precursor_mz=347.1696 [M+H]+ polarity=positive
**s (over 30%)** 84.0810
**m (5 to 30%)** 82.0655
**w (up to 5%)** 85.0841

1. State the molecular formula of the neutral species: C15H21F3N4O2
2. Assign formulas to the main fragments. 84.0810 C5H10N+; 82.0655 C5H8N+
3. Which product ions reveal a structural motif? 84.0810 = tetrahydropyridinium (piperidine type)
4. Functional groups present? amide, tertiary amine, piperidine, pyrrolidine, trifluoromethyl
5. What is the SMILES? CN1CCCC1C(=O)N1CCCCC1c1nnc(CC(F)(F)F)o1
6. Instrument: Bruker timsTOF Pro 2
7. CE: 40 eV
8. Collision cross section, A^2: 178.3
